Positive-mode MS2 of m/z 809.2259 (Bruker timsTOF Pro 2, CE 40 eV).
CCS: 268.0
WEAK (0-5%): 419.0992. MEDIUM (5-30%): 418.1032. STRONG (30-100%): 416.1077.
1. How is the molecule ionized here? [2M+Na]+
2. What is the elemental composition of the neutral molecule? C18H23N3O3S2
